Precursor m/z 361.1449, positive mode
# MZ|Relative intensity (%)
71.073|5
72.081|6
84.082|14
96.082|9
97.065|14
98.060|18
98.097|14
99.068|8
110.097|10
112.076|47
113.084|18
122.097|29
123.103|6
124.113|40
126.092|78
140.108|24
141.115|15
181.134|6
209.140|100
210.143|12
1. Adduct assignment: [M+H]+
2. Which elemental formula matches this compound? C16H20N6O2S
3. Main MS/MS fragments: 209.140 C10H17N4O+, 126.092 C7H12NO+, 112.076 C6H10NO+
4. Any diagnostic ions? 84.082 = tetrahydropyridinium (piperidine type)
5. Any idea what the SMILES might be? CC(c1nc(-c2cccs2)no1)N1CCCC(O)(Cn2ccnn2)C1
6. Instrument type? Bruker timsTOF Pro 2
7. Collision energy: 40 eV
8. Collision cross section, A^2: 182.3
